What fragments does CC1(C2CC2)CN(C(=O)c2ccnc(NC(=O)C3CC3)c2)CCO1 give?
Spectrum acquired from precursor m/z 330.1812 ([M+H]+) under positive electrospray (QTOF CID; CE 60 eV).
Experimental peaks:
Major: [94.0528; 95.0607; 108.0683; 123.0561; 136.0875; 139.0510; 150.0666; 163.1237; 262.1555]
Moderate: [78.0344; 93.0448; 121.0397]
